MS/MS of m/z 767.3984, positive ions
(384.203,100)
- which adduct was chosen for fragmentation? [2M+H]+
- What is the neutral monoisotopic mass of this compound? 383.1957
- What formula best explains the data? C20H25N5O3
- For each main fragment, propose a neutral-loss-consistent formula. 384.203 C20H26N5O3+
- Which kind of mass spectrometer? Bruker timsTOF Pro 2
- Which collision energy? 40 eV
- CCS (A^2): 288.6
